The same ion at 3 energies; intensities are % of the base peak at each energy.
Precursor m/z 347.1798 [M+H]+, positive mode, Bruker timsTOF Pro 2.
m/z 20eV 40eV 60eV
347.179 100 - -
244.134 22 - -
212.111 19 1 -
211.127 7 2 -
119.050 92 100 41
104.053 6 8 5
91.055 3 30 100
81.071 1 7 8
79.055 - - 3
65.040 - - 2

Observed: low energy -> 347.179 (C19H27N2O2S+) base peak; high energy -> 91.055 (C7H7+) base peak.
Question: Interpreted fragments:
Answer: 244.134 C15H18NO2+, 212.111 C11H18NOS+, 119.050 C8H7O+, 91.055 C7H7+
Question: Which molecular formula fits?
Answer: C19H26N2O2S
Question: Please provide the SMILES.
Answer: Cc1cccc(C(=O)NC2CCC(C(=O)N3CCSCC3)CC2)c1
